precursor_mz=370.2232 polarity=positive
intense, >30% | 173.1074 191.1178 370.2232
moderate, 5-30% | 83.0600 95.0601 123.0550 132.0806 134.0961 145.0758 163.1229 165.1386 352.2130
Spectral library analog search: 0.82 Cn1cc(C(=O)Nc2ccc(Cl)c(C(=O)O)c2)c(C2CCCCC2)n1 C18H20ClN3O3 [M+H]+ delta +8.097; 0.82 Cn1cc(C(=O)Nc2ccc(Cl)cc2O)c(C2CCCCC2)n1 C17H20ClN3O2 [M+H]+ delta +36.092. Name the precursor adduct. [M+H]+. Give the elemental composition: C20H27N5O2. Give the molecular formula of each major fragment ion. 352.2130 C20H26N5O+; 191.1178 C11H15N2O+; 173.1074 C11H13N2+; 165.1386 C10H17N2+; 163.1229 C10H15N2+; 134.0961 C9H12N+; 123.0550 C6H7N2O+; 95.0601 C5H7N2+. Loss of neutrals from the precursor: H2O (water) to 352.2130. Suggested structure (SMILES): Cn1cc(C(=O)Nc2ccc(N3CCOCC3)cn2)c(C2CCCCC2)n1. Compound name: 3-cyclohexyl-1-methyl-N-[5-(morpholin-4-yl)pyridin-2-yl]-1H-pyrazole-4-carboxamide. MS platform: Orbitrap ID-X. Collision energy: stepped or merged NCE 20/45/60.
